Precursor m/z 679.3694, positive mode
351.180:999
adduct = [2M+Na]+
formula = C18H24N4O2
groups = alcohol, urea, benzene ring, pyrazole
smiles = CC(NC(=O)NC1CCCCC1O)c1ccccc1-n1cccn1
instrument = Bruker timsTOF Pro 2
collision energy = stepped 20/40/60 eV
ccs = 253.2
